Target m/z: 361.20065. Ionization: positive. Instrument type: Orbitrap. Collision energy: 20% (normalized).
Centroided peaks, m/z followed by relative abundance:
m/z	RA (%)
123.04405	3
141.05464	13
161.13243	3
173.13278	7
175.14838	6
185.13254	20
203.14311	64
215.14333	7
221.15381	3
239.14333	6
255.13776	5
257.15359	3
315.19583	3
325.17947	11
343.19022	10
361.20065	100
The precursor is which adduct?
[M+H]+
Mass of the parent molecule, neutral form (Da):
360.1937
What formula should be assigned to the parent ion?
C21H29O5+
Which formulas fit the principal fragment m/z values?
343.19022 C21H27O4+, 325.17947 C21H25O3+, 203.14311 C14H19O+, 185.13254 C14H17+, 141.05464 C7H9O3+
Annotate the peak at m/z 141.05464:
C7H9O3+
So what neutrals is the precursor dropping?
H2O (water) to 343.19022; H4O2 (two waters) to 325.17947
Neutral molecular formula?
C21H28O5
Unsaturation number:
8
Class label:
Organoheterocyclic compounds / Naphthopyrans
Annotated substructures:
ketone, epoxide
Q: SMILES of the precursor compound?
CC1CC(=O)C2=C(O1)OC1(C)CCC3C(C)(C)C4OC4C(=O)C3(C)C1C2
